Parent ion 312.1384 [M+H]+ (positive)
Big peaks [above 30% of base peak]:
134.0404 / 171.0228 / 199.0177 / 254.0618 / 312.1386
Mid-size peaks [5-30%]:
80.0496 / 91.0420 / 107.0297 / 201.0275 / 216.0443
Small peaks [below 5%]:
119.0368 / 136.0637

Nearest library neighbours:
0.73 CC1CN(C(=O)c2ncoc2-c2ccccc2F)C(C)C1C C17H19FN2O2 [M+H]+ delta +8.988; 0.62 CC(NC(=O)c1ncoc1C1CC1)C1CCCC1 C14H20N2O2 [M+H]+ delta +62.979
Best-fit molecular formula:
C14H21N3O3S
Calculated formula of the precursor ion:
C14H22N3O3S+
Neutral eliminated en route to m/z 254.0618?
C4H10
Structure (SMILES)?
Cc1ncc(S(N)(=O)=O)cc1C(=O)NCC1(C(C)C)CC1
MS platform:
Bruker timsTOF Pro 2
Energy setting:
stepped 20/40/60 eV
Collision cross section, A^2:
181.3
